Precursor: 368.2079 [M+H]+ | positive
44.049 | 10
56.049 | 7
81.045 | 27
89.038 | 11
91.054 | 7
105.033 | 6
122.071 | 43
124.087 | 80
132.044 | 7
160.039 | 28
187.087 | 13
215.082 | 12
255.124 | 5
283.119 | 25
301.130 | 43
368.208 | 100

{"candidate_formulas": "C20H25N5O2 (-0.5 ppm), C12H27ClFN9O (-1.3 ppm), C13H30FN7S2 (+4.9 ppm); 17 CHNOPSFCl formulas within 5 ppm", "formula": "C20H25N5O2", "smiles": "O=C(NCc1ccc(C(=O)N2CCCCC2)cc1)N1CCn2cncc2C1", "instrument": "Orbitrap ID-X, MSn scans merged into one pseudo-MS2", "collision_energy": "merged NCE 20/40/45/60"}
